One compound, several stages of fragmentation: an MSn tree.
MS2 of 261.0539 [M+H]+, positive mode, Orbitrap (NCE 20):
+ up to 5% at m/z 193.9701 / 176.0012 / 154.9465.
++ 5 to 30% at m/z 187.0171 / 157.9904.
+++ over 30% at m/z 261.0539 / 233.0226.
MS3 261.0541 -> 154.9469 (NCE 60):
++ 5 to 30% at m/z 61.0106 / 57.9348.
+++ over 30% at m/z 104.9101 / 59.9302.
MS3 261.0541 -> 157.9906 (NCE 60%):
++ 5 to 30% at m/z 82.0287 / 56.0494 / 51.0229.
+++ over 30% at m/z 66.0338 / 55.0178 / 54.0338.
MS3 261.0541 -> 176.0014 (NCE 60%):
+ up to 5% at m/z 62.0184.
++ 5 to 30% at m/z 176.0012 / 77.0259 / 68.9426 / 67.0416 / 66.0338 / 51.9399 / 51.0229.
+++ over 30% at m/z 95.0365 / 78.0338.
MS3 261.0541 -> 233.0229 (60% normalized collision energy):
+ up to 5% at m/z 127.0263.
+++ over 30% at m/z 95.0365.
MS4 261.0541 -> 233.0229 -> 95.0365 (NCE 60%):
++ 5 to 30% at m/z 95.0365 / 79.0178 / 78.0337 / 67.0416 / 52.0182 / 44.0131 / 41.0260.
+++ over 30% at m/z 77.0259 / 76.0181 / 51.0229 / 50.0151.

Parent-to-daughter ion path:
C9H13N2O5S+ -(C4H9NO2)-> C5H4NO3S+
C9H13N2O5S+ -(C2H4)-> C7H9N2O5S+ -(C2H4NO4S)-> C5H5NO+
{"formula": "C9H12N2O5S", "smiles": "CCOc1ccc(S(=O)(=O)NCC(=O)O)cn1"}
